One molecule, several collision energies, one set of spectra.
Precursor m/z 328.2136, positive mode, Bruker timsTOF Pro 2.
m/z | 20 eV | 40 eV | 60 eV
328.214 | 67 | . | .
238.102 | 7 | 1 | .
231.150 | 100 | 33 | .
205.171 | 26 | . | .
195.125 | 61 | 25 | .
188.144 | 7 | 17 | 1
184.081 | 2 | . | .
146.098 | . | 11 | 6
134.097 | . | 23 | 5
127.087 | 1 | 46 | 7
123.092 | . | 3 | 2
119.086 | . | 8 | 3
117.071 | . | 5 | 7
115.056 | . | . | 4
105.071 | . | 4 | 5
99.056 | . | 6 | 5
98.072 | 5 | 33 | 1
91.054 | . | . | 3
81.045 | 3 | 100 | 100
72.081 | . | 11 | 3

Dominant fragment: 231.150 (C14H19N2O+) at low energy, 81.045 (C4H5N2+) at high energy.
{"adduct": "[M+H]+", "formula": "C18H25N5O", "smiles": "CCC(CNC(=O)NCc1cc[nH]n1)N1CCc2ccccc2C1"}
